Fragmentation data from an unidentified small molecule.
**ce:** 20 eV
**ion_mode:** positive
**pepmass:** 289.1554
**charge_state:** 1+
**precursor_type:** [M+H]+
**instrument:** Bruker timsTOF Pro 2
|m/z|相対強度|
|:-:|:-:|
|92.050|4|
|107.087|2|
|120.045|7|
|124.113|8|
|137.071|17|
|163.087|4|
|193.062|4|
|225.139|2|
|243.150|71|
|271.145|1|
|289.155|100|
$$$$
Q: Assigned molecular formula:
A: C16H20N2O3
Q: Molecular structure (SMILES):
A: Cc1cccc(C(=O)N2C(C(=O)O)CC3CCCCC32)n1
